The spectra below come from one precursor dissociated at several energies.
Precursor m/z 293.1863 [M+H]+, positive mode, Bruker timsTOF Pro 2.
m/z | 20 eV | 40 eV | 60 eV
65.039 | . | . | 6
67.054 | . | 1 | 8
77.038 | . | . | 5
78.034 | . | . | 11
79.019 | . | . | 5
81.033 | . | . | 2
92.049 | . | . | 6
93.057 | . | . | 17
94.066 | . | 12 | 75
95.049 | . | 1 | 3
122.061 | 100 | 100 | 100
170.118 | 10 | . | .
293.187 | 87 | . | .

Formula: C16H24N2O3
Smiles: COc1ccc(CN2CCCC2C2COCCC2O)cn1
Name: 3-{1-[(6-methoxypyridin-3-yl)methyl]pyrrolidin-2-yl}oxan-4-ol
